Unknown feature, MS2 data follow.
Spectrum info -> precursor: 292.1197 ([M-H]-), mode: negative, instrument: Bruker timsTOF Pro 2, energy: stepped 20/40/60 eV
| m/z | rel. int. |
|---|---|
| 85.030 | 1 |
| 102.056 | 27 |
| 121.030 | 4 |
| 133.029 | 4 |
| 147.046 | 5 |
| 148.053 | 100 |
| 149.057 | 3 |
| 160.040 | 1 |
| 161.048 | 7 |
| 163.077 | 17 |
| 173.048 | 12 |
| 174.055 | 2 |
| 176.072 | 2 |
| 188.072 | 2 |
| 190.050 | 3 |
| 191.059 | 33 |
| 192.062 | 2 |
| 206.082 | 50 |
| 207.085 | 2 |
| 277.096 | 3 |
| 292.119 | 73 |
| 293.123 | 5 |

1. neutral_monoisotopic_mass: 293.1263
2. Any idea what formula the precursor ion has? C15H18NO5-
3. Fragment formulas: 206.082 C11H12NO3-; 191.059 C10H9NO3-; 163.077 C10H11O2-; 148.053 C9H8O2-; 102.056 C4H8NO2-
4. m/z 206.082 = C11H12NO3-
5. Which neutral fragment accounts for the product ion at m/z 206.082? C4H6O2
6. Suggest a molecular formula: C15H19NO5
7. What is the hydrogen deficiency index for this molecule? 7
8. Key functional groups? carboxylic acid; amide; methoxy; benzene ring
9. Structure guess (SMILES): COc1ccc2c(c1)CC(C(=O)NCC(C)C(=O)O)CO2
